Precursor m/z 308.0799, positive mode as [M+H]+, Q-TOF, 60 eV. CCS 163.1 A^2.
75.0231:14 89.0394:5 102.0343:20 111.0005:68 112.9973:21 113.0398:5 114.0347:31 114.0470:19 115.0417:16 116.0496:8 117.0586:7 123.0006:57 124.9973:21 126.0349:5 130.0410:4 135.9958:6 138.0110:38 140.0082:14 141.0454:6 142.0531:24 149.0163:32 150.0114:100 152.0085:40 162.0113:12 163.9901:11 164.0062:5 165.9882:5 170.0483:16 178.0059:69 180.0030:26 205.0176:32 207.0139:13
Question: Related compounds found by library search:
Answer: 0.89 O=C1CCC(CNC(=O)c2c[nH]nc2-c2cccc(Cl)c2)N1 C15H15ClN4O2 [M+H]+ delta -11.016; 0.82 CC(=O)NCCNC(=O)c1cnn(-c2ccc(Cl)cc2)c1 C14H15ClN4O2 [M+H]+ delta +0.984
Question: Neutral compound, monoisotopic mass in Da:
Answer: 307.0724
Question: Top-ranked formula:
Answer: C14H14ClN3O3
Question: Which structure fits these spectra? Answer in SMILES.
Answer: COC(=O)C(C)NC(=O)c1c[nH]nc1-c1ccccc1Cl
Question: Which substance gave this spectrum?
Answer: methyl (2S)-2-{[3-(2-chlorophenyl)-1H-pyrazol-4-yl]formamido}propanoate
